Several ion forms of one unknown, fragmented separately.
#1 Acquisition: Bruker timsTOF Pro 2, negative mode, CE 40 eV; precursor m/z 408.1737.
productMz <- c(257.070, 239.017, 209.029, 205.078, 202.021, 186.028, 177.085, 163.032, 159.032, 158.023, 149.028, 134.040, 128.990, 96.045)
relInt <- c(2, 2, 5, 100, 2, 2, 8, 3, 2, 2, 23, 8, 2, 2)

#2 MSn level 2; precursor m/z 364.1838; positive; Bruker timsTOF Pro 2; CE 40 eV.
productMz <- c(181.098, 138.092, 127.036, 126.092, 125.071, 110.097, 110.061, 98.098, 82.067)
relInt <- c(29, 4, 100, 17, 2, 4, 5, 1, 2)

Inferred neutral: 363.1755 from 408.1737 as [M+HCOO]-; 363.1765 from 364.1838 as [M+H]+
formula: C19H23F2N3O2
fragments: from the [M+H]+ precursor, 181.098 C9H13N2O2+; 127.036 C7H5F2+; 126.092 C7H12NO+; 110.097 C7H12N+
smiles: CCc1noc(CC)c1CNC(=O)N(Cc1ccc(F)cc1F)C1CC1
name: 1-cyclopropyl-3-[(3,5-diethyl-1,2-oxazol-4-yl)methyl]-1-[(2,4-difluorophenyl)methyl]urea
